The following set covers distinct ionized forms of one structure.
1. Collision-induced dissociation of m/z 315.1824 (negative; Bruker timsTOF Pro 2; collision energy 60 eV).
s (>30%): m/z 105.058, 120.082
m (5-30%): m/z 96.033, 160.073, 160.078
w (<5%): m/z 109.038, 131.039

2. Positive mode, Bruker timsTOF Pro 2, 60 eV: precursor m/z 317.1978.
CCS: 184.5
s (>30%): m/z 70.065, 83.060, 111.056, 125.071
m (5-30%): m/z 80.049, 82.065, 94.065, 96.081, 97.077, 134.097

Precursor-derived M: 316.1897 from 315.1824 as [M-H]-; 316.1905 from 317.1978 as [M+H]+.
Formula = C17H24N4O2
Fragments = from the [M-H]- precursor, 160.078 C10H10NO-, 120.082 C8H10N-, 105.058 C7H7N-, 96.033 C4H4N2O-
Smiles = CCc1cccc(NC(=O)CN2CCC3C(C2)NC(=O)N3C)c1
